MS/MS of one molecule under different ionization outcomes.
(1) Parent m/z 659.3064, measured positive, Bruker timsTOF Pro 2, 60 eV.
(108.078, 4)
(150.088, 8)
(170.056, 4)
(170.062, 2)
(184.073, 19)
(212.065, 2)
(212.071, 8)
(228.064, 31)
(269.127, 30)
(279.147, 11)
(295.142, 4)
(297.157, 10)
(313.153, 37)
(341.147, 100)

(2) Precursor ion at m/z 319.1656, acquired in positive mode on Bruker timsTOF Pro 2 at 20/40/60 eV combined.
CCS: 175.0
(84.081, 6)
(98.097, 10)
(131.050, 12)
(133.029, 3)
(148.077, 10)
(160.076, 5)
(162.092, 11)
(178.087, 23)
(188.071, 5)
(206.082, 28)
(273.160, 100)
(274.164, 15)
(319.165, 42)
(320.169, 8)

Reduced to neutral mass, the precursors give 318.1586 from 659.3064 as [2M+Na]+; 318.1583 from 319.1656 as [M+H]+.
1. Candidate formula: C17H22N2O4
2. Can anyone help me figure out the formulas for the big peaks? from the [M+H]+ precursor, 273.160 C16H21N2O2+, 206.082 C11H12NO3+, 178.087 C10H12NO2+, 162.092 C10H12NO+, 131.050 C9H7O+
3. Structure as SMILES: O=C(O)C1c2ccccc2OCCN1CC(=O)N1CCCCC1
